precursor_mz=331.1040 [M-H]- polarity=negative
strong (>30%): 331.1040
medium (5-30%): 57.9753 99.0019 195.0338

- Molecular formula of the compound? C16H17FN4OS
- Ion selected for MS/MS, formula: C16H16FN4OS-
- Substructure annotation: amide, benzene ring, aryl fluoride
- Report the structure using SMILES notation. Cc1nnc(N2CC(NC(=O)C3(c4ccc(F)cc4)CC3)C2)s1
- Instrument: Orbitrap ID-X
- Which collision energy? 20% (normalized)
